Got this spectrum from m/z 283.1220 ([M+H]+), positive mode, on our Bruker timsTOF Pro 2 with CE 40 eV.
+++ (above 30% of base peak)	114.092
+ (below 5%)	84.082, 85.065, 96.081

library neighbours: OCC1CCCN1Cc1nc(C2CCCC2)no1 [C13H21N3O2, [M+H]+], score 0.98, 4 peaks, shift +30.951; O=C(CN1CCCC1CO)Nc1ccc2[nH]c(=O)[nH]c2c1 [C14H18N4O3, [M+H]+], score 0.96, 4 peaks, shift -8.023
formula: C14H19ClN2O2
precursor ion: C14H20ClN2O2+
fragments: 114.092 C6H12NO+
groups: amide, alcohol, tertiary amine, benzene ring, pyrrolidine, aryl chloride
smiles: O=C(CCN1CCCC1CO)Nc1ccccc1Cl
